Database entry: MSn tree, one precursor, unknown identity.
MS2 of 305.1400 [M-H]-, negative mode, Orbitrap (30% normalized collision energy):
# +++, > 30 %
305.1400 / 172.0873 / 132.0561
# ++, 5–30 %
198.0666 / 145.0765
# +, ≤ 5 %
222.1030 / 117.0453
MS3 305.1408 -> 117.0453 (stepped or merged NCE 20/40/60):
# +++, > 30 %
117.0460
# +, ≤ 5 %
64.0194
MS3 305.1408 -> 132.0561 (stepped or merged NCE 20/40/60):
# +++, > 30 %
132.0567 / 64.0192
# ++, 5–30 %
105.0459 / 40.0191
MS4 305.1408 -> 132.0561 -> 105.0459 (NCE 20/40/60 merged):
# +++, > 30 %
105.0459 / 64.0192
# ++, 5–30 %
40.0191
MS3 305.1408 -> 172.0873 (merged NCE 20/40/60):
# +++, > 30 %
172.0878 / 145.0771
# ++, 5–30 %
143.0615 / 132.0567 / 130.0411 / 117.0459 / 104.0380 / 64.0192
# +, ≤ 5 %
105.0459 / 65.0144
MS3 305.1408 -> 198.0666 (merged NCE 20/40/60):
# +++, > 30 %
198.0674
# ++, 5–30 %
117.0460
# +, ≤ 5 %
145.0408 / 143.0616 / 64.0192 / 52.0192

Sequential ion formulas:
C18H17N4O- -(C11H12N2O)-> C7H5N2-
C18H17N4O- -(C11H11NO)-> C7H6N3- -(CHN)-> C6H5N2-
C18H17N4O- -(C8H7NO)-> C10H10N3-
C18H17N4O- -(C7H9N)-> C11H8N3O-
formula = C18H18N4O
smiles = Cc1cc(NC2CCC(=O)NC2c2ccccc2)ncc1C#N
name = rac-4-methyl-6-{[(2R,3S)-6-oxo-2-phenylpiperidin-3-yl]amino}pyridine-3-carbonitrile
